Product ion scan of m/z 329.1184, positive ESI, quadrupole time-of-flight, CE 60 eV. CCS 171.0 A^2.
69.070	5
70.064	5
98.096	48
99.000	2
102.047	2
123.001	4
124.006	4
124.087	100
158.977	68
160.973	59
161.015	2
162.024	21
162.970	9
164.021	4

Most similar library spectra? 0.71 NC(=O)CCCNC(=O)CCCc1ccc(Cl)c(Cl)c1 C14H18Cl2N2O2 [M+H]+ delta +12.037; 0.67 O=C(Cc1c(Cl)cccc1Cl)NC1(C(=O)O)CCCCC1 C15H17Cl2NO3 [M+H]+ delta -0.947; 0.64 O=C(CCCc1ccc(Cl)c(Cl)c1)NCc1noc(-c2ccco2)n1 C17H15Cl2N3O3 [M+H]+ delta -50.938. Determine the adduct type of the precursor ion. [M+H]+. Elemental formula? C16H22Cl2N2O. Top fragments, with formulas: 158.977 C7H5Cl2+, 124.087 C8H12O+, 98.096 C6H12N+. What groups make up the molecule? amide; primary amine; benzene ring; piperidine; aryl chloride. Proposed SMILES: CC1CC(N)CCN1C(=O)CCCc1ccc(Cl)c(Cl)c1.
